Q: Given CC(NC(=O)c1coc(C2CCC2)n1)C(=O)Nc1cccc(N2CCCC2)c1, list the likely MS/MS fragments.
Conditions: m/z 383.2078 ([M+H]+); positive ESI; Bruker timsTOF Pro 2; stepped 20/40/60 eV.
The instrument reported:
abundant (over 30%):
150.055 [C8H8NO2+] / 163.124 [C10H15N2+] / 193.098 [C10H13N2O2+]
less abundant (5 to 30%):
121.076 [C7H9N2+] / 221.093 [C11H13N2O3+]
low abundance (up to 5%):
94.066 [C6H8N+] / 122.024 [C6H4NO2+] / 122.060 [C7H8NO+] / 161.108 [C10H13N2+] / 168.066 / 383.208 [C21H27N4O3+]
